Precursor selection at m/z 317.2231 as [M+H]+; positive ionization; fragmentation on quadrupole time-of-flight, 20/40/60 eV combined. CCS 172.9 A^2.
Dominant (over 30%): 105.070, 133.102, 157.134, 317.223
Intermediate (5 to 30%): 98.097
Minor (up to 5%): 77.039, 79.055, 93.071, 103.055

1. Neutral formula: C19H28N2O2
2. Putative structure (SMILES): CC(=O)NCC1CCN(C(=O)C(C)(C)c2ccccc2C)CC1
